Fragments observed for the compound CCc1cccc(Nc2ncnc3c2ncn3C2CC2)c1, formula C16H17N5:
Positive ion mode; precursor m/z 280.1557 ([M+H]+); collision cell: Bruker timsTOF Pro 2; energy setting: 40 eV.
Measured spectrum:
280.1561	20
265.1320	7
264.1247	8
252.1247	4
250.1093	9
240.1248	30
238.1091	100
224.0938	13
223.0896	6
212.0944	6
211.0876	5
210.0779	8
134.0716	2
106.0660	3
CCS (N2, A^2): 170.7
